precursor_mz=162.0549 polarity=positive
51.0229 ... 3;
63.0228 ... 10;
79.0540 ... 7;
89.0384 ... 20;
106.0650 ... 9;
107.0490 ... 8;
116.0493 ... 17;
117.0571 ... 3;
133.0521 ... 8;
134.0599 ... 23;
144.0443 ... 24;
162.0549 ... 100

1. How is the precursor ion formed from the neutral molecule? [M+H]+
2. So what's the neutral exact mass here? 161.0477
3. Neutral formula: C9H7NO2
4. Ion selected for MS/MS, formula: C9H8NO2+
5. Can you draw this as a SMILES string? c1cc(O)c2ncc(O)cc2c1
6. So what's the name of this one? Jineol
7. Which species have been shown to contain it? Scolopendra subspinipes
8. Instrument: Orbitrap ID-X, MSn scans merged into one pseudo-MS2
9. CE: stepped or merged NCE 20/40/60
